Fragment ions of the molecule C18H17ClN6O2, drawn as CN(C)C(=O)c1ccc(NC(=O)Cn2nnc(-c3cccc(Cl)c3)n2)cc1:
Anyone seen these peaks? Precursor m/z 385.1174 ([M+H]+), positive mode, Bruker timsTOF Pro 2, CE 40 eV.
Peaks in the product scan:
strong (>30%): 189.103 [C11H13N2O+] 146.024 [C8H4NO2+] 144.045 [C9H6NO+] 72.044 [C3H6NO+]
medium (5-30%): 191.082 [C10H11N2O2+] 138.011 135.092 [C8H11N2+] 134.097
Collision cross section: 193.2
